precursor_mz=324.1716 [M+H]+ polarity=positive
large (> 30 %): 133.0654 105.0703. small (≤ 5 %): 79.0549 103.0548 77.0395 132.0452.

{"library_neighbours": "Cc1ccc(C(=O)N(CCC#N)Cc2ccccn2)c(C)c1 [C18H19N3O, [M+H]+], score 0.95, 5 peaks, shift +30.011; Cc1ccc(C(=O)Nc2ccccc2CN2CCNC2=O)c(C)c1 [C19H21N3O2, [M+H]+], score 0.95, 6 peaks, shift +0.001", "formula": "C19H21N3O2", "fragments": "133.0654 C9H9O+; 105.0703 C8H9+; 103.0548 C8H7+; 79.0549 C6H7+; 77.0395 C6H5+", "smiles": "Cc1cccc(C(=O)Nc2ccccc2CN2CCNC2=O)c1C", "instrument": "Bruker timsTOF Pro 2", "collision_energy": "40 eV", "ccs": "176.6"}
